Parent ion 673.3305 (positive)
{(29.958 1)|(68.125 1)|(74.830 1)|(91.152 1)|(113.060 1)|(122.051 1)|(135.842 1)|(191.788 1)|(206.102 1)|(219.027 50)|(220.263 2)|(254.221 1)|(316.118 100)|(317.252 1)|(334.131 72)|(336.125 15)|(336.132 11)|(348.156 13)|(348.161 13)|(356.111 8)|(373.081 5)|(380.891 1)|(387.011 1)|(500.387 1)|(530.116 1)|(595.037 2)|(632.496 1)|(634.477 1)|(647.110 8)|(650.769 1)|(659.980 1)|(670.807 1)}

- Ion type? [2M+Na]+
- So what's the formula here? C17H27NO3S
- Fragmentation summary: 348.161 C17H27NNaO3S+
- Propose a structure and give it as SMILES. CCCS(=O)(=O)C(C)C(=O)NCC(C)(C)c1ccccc1C
- Instrument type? Bruker timsTOF Pro 2
- CE: stepped 20/40/60 eV
- CCS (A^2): 250.7
